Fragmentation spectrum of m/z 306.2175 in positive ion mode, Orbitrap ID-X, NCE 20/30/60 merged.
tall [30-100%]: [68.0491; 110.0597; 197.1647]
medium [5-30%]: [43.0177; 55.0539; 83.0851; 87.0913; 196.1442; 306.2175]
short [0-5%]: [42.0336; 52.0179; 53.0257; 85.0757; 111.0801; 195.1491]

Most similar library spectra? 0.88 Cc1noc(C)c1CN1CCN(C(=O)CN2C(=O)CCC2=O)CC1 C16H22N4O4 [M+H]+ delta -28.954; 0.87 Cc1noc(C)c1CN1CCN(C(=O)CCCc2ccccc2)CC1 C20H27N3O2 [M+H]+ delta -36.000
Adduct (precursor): [M+H]+
Molecular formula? C17H27N3O2
Top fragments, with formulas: 197.1647 C11H21N2O+, 110.0597 C6H8NO+, 68.0491 C4H6N+
Structure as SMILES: Cc1noc(C)c1CN1CCN(C(=O)C2CCCCC2)CC1
